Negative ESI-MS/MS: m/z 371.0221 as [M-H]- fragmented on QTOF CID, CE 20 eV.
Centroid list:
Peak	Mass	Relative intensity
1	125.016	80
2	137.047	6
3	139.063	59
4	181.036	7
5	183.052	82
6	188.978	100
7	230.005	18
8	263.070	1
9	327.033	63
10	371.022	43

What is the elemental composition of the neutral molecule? C13H13ClN4O5S. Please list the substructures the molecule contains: carboxylic acid; sulfonamide; benzene ring; aryl chloride. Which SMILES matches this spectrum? O=C(O)C1Cn2c(n[nH]c2=O)CN1S(=O)(=O)Cc1ccccc1Cl. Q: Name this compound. 7-[(2-chlorophenyl)methanesulfonyl]-3-oxo-2H,3H,5H,6H,7H,8H-[1,2,4]triazolo[4,3-a]pyrazine-6-carboxylic acid.
